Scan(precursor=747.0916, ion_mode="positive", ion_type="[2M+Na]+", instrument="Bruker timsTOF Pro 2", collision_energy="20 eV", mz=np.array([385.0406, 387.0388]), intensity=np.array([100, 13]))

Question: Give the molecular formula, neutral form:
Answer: C15H14N4O3S2
